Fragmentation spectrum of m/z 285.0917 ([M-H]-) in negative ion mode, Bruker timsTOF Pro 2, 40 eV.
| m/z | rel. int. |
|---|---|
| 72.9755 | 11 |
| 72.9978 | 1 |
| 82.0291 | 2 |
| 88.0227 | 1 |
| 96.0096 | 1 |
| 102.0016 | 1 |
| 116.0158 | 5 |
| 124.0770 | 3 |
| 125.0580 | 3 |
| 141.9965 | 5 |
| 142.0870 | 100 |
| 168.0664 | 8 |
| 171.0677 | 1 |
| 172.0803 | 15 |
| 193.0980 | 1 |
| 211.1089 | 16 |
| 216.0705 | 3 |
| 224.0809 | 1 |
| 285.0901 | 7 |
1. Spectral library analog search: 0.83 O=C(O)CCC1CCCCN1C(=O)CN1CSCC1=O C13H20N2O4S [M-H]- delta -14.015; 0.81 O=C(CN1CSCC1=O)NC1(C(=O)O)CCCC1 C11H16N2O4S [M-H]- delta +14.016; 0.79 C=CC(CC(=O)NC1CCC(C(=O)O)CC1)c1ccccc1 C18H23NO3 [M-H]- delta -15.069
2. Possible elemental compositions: C12H18N2O4S (+0.9 ppm), C11H16FN4O2P (-1.8 ppm), C12H16ClFN4O (-2.4 ppm), C13H19FN2S2 (+5.6 ppm), C14H19ClO4 (+6.3 ppm); 43 CHNOPSFCl formulas within 10 ppm
3. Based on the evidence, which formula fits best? C12H18N2O4S
4. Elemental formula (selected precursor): C12H17N2O4S-
5. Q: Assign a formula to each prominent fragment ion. 216.0705 C9H14NO3S-; 211.1089 C10H15N2O3-; 172.0803 C8H14NOS-; 168.0664 C8H10NO3-; 142.0870 C7H12NO2-; 141.9965 C5H4NO2S-; 72.9755 C2HOS-
6. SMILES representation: C1SCC(=O)N1CC(=O)NC1CCC(C(=O)O)CC1
